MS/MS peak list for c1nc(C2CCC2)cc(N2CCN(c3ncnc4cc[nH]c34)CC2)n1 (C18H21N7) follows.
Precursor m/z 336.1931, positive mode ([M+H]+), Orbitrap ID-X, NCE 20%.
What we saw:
strong (>30%): 336.193
medium (5-30%): 161.082 176.118 202.134
weak (<5%): 187.098
